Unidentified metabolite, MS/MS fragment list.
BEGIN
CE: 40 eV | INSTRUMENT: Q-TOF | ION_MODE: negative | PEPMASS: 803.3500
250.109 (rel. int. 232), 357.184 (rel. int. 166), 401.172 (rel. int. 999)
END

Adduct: [2M-H]-
Formula: C21H26N2O6
Smiles: COc1cc2c(cc1OC)C(CC(=O)O)N(C(=O)CCc1c(C)noc1C)CC2
Name: 2-{2-[3-(3,5-dimethyl-1,2-oxazol-4-yl)propanoyl]-6,7-dimethoxy-1,2,3,4-tetrahydroisoquinolin-1-yl}acetic acid
